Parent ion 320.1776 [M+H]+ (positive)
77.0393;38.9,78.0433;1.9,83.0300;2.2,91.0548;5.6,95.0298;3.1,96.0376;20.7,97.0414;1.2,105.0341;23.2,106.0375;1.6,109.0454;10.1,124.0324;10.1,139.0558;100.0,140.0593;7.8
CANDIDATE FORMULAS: C9H24ClF2N7O (+1.4 ppm), C17H22FN3O2 (+2.3 ppm), C15H27FNO3P (-2.9 ppm), C12H25N5O3S (+7.9 ppm); 23 CHNOPSFCl formulas within 10 ppm
FORMULA: C17H22FN3O2
FRAGMENTS: 139.0558 C8H8FO+; 109.0454 C7H6F+; 96.0376 C6H5F+
DIAGNOSTIC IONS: 109.0454 = fluorobenzyl; 91.0548 = benzyl/tropylium
GROUPS: methoxy; tertiary amine; benzene ring; morpholine; pyrazole; aryl fluoride
SMILES: COc1ccc(CN2CCOCC2c2c(C)n[nH]c2C)cc1F
INSTRUMENT: Bruker timsTOF Pro 2
COLLISION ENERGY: 60 eV
CCS: 176.5
